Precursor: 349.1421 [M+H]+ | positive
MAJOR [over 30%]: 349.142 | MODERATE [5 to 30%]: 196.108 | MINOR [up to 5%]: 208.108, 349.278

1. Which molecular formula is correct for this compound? C17H21ClN4O2
2. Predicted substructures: methoxy; aniline nitrogen; benzene ring; piperazine; pyrimidine; aryl chloride
3. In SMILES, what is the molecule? COCc1nc(OC)cc(N2CCN(c3cccc(Cl)c3)CC2)n1
4. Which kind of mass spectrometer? Orbitrap ID-X
5. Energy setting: NCE 20%
